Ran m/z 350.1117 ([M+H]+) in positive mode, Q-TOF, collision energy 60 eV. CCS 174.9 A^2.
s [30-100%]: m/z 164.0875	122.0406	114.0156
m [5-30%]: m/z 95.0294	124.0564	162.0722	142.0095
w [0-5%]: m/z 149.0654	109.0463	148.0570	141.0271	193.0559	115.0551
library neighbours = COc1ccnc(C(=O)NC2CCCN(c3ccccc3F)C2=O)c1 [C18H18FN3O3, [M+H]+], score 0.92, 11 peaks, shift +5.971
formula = C17H14F3N3O2
smiles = O=C(NC1CCCN(c2ccccc2F)C1=O)c1ncc(F)cc1F
